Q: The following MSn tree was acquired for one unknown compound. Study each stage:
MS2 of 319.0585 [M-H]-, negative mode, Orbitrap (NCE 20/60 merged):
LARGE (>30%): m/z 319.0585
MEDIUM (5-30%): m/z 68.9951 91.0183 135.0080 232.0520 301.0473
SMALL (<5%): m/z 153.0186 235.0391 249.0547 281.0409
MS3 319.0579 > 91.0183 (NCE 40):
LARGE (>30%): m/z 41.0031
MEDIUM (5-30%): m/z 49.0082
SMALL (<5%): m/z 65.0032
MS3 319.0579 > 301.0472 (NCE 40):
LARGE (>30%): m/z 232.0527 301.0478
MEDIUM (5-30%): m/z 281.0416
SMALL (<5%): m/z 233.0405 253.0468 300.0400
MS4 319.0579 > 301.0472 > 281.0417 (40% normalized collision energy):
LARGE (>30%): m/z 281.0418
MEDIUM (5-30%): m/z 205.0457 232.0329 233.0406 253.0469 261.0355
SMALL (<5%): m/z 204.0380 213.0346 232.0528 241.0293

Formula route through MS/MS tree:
C17H10F3O3- -(H2O)-> C17H8F3O2- -(FH)-> C17H7F2O2-
Q: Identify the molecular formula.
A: C17H11F3O3
Q: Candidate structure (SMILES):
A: Cc1ccccc1-c1c(C(F)(F)F)oc2cc(O)ccc2c1=O
